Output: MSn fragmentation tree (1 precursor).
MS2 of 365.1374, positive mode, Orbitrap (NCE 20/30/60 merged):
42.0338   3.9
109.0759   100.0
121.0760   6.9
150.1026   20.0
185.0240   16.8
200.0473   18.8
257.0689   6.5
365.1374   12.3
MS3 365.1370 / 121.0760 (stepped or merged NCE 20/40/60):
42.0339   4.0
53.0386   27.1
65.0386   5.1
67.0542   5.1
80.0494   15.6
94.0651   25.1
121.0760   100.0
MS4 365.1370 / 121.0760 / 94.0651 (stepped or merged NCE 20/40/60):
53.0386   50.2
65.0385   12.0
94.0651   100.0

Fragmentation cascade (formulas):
C17H22ClN4O3+, minus C10H13ClN2O3 gives C7H9N2+, minus CHN gives C6H8N+
Q: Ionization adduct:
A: [M+H]+
Q: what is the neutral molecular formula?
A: C17H21ClN4O3
Q: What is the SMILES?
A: COc1cc(OC)c(NC(=O)CN2CCc3c(ncn3C)C2)cc1Cl
